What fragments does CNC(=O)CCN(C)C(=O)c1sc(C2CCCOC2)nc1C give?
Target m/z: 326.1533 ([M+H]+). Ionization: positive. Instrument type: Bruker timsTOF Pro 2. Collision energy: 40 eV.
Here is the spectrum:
212.056; 7 | 210.059; 100 (C10H12NO2S+) | 182.064; 52 (C9H12NOS+) | 180.049; 5 (C9H10NOS+) | 178.032; 5 (C9H8NOS+) | 166.033; 8 (C8H8NOS+) |
164.054; 3 (C9H10NS+) | 152.054; 21 (C8H10NS+) | 152.017; 13 (C7H6NOS+) | 140.017; 4 (C6H6NOS+) | 138.092; 6 | 138.037; 5 (C7H8NS+) |
126.001; 8 (C5H4NOS+) | 110.060; 4 | 86.060; 4 (C4H8NO+)
